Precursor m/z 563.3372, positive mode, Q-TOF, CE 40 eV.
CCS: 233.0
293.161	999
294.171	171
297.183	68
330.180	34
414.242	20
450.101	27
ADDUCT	[2M+Na]+
FORMULA	C17H22N2O
